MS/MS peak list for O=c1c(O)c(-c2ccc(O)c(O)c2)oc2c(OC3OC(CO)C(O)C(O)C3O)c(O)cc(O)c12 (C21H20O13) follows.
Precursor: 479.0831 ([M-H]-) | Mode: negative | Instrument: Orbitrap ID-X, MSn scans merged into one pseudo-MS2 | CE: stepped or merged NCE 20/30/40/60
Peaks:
>30%: 139.0036 166.9984 317.0298 [C15H9O8-]
5-30%: 65.0032 [C4HO-] 111.0088 [C5H3O3-] 136.9880 194.9931 199.0399
